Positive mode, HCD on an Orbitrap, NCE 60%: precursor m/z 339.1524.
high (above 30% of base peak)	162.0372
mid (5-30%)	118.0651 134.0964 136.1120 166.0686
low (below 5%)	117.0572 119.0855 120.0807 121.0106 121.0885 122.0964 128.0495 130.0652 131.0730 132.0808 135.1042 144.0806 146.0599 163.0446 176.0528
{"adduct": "[M+H]+", "formula": "C20H22N2OS", "smiles": "Cc1cc(C)c(NC(=O)CSc2cn(C)c3ccccc23)c(C)c1"}
